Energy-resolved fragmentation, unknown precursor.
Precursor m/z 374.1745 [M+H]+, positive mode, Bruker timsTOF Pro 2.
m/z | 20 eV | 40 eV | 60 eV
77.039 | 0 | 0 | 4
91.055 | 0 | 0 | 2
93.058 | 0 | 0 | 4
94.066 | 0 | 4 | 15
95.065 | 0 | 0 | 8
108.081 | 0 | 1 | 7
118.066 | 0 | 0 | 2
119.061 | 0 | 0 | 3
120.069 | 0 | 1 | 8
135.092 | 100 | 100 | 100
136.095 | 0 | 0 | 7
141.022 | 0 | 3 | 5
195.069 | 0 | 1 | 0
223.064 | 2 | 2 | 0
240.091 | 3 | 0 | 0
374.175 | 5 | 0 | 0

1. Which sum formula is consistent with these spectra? C19H24ClN5O
2. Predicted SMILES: Cn1cc2c(n1)CCCC2NC(=O)C1CCN(c2ccc(Cl)cn2)CC1
3. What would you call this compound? 1-(5-chloropyridin-2-yl)-N-(2-methyl-4,5,6,7-tetrahydro-2H-indazol-4-yl)piperidine-4-carboxamide
